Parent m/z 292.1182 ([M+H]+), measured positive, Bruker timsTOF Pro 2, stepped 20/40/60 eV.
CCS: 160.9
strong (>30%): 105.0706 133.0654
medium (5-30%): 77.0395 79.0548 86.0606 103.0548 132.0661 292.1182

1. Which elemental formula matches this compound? C15H17NO5
2. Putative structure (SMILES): O=C(O)C1COCCN1C(=O)C1CCOc2ccccc21
3. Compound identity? 4-(3,4-dihydro-2H-1-benzopyran-4-carbonyl)morpholine-3-carboxylic acid
